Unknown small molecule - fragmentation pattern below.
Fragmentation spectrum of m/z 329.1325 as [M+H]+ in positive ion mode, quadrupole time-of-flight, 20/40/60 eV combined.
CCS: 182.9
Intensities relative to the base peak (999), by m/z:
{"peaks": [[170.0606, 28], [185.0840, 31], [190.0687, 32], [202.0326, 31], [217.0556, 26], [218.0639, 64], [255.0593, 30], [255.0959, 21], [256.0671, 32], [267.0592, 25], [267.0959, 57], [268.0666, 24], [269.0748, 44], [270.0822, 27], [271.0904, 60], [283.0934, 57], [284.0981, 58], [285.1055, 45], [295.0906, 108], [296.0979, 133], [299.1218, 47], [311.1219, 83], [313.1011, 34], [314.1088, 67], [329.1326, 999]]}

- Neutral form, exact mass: 328.1245
- What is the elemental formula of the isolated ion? C18H21N2O2S+
- Assigned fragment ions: 314.1088 C17H18N2O2S+, 311.1219 C18H19N2OS+, 296.0979 C17H16N2OS+, 295.0906 C17H15N2OS+, 218.0639 C12H12NOS+
- Ion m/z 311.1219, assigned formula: C18H19N2OS+
- Neutral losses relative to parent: CH3 (a methyl radical) to 314.1088; H2O (water) to 311.1219
- What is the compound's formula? C18H20N2O2S
- Rings/DBs: 10
- functional_groups: lactam, benzene ring, thiazole
- Give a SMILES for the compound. CC1(C)C(=O)Nc2ccc(-c3csc(C4CCOCC4)n3)cc21
